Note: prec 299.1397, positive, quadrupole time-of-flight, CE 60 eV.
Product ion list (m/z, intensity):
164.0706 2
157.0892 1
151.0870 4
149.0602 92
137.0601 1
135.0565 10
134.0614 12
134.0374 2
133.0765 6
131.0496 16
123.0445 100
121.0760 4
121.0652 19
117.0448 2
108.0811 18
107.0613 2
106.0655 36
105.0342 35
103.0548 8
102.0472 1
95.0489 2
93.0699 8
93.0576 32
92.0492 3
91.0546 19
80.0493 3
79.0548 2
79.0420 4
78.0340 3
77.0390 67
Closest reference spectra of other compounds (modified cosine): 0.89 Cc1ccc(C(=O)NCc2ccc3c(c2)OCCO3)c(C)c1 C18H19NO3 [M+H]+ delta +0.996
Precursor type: [M+H]+
Anyone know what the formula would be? C17H18N2O3
The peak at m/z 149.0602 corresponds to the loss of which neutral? C8H10N2O
Identify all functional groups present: amide; benzene ring; pyridine
Proposed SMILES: CCc1cnccc1C(=O)NCc1ccc2c(c1)OCCO2
